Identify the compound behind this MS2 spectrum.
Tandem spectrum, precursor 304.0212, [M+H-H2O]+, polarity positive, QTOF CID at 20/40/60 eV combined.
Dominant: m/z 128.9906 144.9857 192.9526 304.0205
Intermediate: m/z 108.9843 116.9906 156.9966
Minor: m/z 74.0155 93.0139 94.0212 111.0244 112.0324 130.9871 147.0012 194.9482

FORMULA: C12H13ClFNO4S
SMILES: O=C(O)C1CCC(NS(=O)(=O)c2ccc(F)cc2Cl)C1
